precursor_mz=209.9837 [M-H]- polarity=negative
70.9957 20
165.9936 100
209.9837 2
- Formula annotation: C6H4F3NO2S
- Predicted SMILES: Cc1nc(C(F)(F)F)sc1C(=O)O
- Instrument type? Orbitrap ID-X
- Collision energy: 15% (normalized)
